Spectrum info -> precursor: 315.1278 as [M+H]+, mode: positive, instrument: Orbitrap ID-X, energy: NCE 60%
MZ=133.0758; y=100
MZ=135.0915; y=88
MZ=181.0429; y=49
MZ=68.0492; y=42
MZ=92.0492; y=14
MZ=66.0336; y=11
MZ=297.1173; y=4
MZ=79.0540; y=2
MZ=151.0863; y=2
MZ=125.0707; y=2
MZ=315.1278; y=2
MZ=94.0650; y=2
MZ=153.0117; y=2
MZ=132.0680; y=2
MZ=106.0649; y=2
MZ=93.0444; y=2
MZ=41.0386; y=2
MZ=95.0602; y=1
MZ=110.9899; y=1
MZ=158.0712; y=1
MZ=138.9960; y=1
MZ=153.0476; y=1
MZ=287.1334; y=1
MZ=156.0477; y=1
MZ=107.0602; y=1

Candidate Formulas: C17H24Cl2O (+0.3 ppm), C16H18N4OS (+1.2 ppm), C14H20FN2O3P (+3.1 ppm), C13H16F6N2 (-4.0 ppm), C21H15FN2 (-4.5 ppm); 21 CHNOPSFCl formulas within 5 ppm
Formula: C16H18N4OS
Precursor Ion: C16H19N4OS+
Neutral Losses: H2O (water) to 297.1173
Smiles: Cc1cc(C(=O)Nc2nc3c(s2)CCCC3)nc(C2CC2)n1
